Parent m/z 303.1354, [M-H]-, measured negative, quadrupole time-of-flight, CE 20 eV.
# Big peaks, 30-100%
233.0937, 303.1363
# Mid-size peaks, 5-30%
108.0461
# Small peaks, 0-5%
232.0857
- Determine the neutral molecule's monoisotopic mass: 304.1423
- Which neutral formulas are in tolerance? C16H26ClFS (-0.3 ppm), C16H20N2O4 (+1.2 ppm), C11H21ClN6O2 (+4.0 ppm), C16H21ClN4 (-9.2 ppm); 29 CHNOPSFCl formulas within 10 ppm
- What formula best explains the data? C16H20N2O4
- Which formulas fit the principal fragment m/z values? 233.0937 C12H13N2O3-, 108.0461 C6H6NO-
- The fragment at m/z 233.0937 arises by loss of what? C4H6O
- Putative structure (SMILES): O=C1CC(C(=O)Nc2ccccc2OC2CCOC2)CCN1
